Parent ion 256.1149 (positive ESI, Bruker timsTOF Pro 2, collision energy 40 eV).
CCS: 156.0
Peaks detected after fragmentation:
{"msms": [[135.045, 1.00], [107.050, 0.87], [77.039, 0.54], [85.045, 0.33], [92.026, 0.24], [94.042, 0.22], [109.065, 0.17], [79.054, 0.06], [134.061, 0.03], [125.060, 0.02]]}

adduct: [M+H]+
formula: C13H15F2NO2
smiles: COc1cccc(C(=O)NCC2CC(F)(F)C2)c1
